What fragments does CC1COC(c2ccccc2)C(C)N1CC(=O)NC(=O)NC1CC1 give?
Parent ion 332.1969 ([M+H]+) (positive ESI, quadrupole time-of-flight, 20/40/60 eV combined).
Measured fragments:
70.0657 56
91.0546 80
105.0702 222
115.0546 52
115.0869 73
117.0703 86
129.0702 80
131.0741 57
141.0662 82
144.0811 71
146.0967 334
204.1386 111
217.0975 60
249.1599 198
275.1401 999
332.1972 178
CCS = 183.7
